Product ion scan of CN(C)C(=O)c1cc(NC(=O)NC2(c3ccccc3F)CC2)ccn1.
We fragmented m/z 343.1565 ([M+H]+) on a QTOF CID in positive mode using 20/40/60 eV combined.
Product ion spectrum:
343.1570	100
192.0773	43
166.0982	88
152.0878	8
147.0195	7
135.0608	2
121.0400	22
119.0244	22
111.0560	3
93.0453	94
Ion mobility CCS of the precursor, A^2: 181.0
